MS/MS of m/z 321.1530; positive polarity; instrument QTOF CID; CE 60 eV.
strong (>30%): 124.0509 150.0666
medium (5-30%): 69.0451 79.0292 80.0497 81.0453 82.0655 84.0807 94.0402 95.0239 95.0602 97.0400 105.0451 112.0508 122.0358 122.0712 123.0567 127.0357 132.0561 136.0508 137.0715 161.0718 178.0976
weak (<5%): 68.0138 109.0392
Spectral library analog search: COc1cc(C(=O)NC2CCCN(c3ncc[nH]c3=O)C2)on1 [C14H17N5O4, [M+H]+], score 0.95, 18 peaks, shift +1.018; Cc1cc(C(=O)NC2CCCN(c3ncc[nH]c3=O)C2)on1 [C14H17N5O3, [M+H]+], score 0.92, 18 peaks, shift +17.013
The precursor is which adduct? [M+H]+
Formula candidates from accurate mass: C16H18F2N4O (+2.7 ppm), C13H22F2N4OS (-7.9 ppm), C11H21FN6O2S (+8.3 ppm); 34 CHNOPSFCl formulas within 10 ppm
Candidate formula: C16H18F2N4O
Composition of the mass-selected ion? C16H19F2N4O+
Which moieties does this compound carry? secondary amine; benzene ring; piperidine; aryl fluoride
Putative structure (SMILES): O=c1[nH]ccnc1N1CCCC(NCc2cc(F)ccc2F)C1
Proper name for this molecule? 3-(3-{[(2,5-difluorophenyl)methyl]amino}piperidin-1-yl)-1,2-dihydropyrazin-2-one
